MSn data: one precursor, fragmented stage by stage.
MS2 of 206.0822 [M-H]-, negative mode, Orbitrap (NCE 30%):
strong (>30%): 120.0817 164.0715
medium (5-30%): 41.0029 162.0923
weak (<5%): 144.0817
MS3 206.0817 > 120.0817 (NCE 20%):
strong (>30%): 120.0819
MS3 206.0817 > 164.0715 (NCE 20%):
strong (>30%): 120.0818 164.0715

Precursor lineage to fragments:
C11H12NO3- -(C3H2O3)-> C8H10N-
C11H12NO3- -(C2H2O)-> C9H10NO2-
{"formula": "C11H13NO3", "smiles": "OC(=O)c1cc(C)cc(C)c1NC(C)=O", "name": "2-acetamido-3,5-dimethylbenzoic acid"}
